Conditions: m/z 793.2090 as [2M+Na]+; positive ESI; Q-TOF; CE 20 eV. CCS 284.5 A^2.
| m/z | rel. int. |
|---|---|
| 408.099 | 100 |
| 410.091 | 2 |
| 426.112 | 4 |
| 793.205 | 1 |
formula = C19H19N3O4S
